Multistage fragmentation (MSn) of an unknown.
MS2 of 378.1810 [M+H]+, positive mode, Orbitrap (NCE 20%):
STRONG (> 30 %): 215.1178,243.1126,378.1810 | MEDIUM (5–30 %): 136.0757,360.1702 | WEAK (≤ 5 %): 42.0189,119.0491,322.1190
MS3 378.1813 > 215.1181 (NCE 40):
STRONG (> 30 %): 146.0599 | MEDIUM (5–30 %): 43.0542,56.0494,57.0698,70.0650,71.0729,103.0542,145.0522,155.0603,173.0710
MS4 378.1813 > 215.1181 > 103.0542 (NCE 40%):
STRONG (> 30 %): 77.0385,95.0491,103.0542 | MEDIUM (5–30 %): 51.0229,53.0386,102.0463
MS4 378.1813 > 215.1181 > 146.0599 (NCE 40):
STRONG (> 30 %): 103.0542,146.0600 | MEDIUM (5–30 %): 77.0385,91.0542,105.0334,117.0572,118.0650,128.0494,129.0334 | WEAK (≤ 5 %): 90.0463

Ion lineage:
C22H24N3O3+ -(C9H9NO2)-> C13H15N2O+ -(C5H8N2O)-> C8H7+
C22H24N3O3+ -(C9H9NO2)-> C13H15N2O+ -(C4H7N)-> C9H8NO+
Question: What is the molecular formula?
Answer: C22H23N3O3
Question: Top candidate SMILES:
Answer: CC(C)Cn1nc(CC(=O)NCC(=O)c2ccccc2)c2ccccc2c1=O
Question: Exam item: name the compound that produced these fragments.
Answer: EiM08-38448
